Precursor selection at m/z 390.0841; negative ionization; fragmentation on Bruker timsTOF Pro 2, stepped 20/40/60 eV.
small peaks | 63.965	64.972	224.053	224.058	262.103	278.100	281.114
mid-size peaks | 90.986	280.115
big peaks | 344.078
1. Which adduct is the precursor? [M+HCOO]-
2. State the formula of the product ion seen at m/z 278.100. C15H14F2NO2-
3. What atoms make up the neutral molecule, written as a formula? C15H17F2NO4S
4. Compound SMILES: C1CC(C(=O)NC2CC2c2ccc(OC(F)F)cc2)CS1(=O)=O
